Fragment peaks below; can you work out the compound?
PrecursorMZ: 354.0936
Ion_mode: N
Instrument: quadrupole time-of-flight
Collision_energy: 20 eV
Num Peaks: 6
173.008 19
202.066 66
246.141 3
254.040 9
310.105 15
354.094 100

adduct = [M-H]-
neutral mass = 355.1002
formula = C15H18FN3O4S
smiles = c1(S(=O)(=O)Nc2cnn(C(C)(C)C)c2)cc(C(=O)O)cc(F)c1C
